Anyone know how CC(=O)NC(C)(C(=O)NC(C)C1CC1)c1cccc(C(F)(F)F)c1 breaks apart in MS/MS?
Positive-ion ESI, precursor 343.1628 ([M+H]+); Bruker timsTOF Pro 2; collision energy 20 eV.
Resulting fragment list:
HIGH [30-100%]: m/z 188.069 [C9H9F3N+] 230.079 [C11H11F3NO+] 258.074 [C12H11F3NO2+]
MID [5-30%]: m/z 69.070 [C5H9+] 86.096 [C5H12N+] 256.131 [C14H17F3N+] 284.126 [C15H17F3NO+] 301.153 [C15H20F3N2O+] 343.164 [C17H22F3N2O2+]
LOW [0-5%]: m/z 114.092 [C6H12NO+] 216.064 [C10H9F3NO+] 233.090 [C10H12F3N2O+]
